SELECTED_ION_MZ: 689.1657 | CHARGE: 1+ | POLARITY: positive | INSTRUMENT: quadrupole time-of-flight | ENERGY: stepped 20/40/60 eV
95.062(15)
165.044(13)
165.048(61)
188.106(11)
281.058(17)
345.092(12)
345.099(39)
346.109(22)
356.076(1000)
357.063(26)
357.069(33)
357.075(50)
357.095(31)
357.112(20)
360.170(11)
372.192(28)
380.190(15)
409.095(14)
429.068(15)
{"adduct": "[2M+Na]+", "formula": "C12H14F3N5OS", "fragments": "356.076 C12H14F3N5NaOS+", "smiles": "Cc1cnc(CCNC(=O)Nc2cnn(CC(F)(F)F)c2)s1"}
